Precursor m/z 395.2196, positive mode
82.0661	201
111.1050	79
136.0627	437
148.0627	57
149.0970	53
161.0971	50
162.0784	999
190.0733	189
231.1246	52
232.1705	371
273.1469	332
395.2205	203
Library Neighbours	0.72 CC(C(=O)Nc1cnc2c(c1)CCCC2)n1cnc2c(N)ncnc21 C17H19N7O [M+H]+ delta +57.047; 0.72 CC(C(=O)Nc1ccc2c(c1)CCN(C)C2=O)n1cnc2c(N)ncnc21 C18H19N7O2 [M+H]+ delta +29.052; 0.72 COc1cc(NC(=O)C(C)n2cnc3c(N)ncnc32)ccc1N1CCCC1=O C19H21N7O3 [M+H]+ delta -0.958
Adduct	[M+H]+
Candidate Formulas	C21H26N6O2 (+1.5 ppm), C20H33F3O2S (-7.6 ppm), C19H33F2O4P (+9.8 ppm); 66 CHNOPSFCl formulas within 10 ppm
Formula	C21H26N6O2
Diagnostic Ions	136.0627 = protonated adenine
Name	2-(6-amino-9H-purin-9-yl)-1-[4-(2,5-dimethylphenoxy)piperidin-1-yl]propan-1-one
Smiles	Cc1ccc(C)c(OC2CCN(C(=O)C(C)n3cnc4c(N)ncnc43)CC2)c1
Instrument	Bruker timsTOF Pro 2
Collision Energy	40 eV
Ccs	188.4
